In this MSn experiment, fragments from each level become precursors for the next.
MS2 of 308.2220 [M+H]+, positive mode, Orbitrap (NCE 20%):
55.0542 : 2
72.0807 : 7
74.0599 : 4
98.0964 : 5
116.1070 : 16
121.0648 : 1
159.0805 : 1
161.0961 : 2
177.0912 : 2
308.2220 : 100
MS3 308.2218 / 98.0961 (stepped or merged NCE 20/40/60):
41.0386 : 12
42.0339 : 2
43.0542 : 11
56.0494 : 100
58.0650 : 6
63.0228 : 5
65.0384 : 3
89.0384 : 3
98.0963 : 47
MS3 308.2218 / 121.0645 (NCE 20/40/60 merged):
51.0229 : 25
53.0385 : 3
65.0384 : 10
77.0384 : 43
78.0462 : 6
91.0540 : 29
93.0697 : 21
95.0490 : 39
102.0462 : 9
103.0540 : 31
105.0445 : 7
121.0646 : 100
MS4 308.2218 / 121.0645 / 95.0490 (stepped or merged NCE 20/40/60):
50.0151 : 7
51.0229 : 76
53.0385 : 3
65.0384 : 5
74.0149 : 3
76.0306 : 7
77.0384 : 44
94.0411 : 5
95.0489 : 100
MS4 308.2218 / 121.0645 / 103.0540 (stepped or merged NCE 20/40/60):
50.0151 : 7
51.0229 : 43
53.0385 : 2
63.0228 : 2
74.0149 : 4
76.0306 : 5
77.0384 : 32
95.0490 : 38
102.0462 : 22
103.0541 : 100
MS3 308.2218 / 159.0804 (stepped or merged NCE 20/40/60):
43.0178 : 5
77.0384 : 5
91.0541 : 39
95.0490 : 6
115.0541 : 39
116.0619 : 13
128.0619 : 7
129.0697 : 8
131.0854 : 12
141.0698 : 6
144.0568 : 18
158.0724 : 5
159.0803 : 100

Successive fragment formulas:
C18H30NO3+, minus C12H18O3 gives C6H12N+
C18H30NO3+, minus C10H21NO2 gives C8H9O+, minus C2H2 gives C6H7O+
C18H30NO3+, minus C10H21NO2 gives C8H9O+, minus H2O gives C8H7+
C18H30NO3+, minus C7H19NO2 gives C11H11O+
- State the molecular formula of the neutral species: C18H29NO3
- Molecule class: Tyrosols and derivatives
- Output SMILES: CC(C)NCC(O)COc1ccc(CCOCC2CC2)cc1
- Name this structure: Levobetaxolol
